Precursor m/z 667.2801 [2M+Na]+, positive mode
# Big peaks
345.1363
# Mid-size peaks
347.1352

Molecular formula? C15H22N4O2S
Instrument: Bruker timsTOF Pro 2
Energy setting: 60 eV
Collision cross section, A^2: 256.0
